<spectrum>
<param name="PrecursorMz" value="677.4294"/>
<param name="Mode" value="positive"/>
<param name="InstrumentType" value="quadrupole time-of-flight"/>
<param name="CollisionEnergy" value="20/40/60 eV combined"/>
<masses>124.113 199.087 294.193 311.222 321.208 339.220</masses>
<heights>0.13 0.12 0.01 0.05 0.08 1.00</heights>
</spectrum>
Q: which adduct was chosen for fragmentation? [2M+H]+. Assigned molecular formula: C20H26N4O. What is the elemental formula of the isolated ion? C40H53N8O2+. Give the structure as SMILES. c1(-n2nc(C(=O)NC3CC3C3CCNCC3)cc2C)ccc(C)cc1.
